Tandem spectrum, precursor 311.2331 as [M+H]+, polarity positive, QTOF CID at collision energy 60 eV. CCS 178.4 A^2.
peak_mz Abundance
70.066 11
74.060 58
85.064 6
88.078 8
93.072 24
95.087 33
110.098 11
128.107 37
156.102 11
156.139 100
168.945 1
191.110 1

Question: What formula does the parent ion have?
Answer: C17H31N2O3+
Question: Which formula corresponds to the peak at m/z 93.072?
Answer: C7H9+
Question: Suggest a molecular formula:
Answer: C17H30N2O3
Question: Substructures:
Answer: amide
Question: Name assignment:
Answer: N-[1-(6-cyclobutyl-1,4-oxazepan-4-yl)-1-oxopropan-2-yl]-2,2-dimethylpropanamide
Question: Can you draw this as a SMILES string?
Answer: CC(NC(=O)C(C)(C)C)C(=O)N1CCOCC(C2CCC2)C1
